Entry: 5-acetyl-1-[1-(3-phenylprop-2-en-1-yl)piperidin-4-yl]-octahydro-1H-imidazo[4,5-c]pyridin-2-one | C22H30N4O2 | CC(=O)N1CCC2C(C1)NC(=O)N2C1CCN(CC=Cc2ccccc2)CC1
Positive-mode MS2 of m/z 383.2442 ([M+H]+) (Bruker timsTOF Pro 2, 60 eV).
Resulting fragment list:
MZ 117.070, rel 100 | MZ 115.055, rel 76 | MZ 91.055, rel 31
